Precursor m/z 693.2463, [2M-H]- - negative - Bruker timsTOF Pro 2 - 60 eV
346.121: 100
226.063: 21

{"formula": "C20H17N3O3", "smiles": "Cc1cc(=O)[nH]c(-c2cccc(NC(=O)c3ccc4c(c3)COC4)c2)n1", "name": "N-[3-(4-methyl-6-oxo-1,6-dihydropyrimidin-2-yl)phenyl]-1,3-dihydro-2-benzofuran-5-carboxamide"}
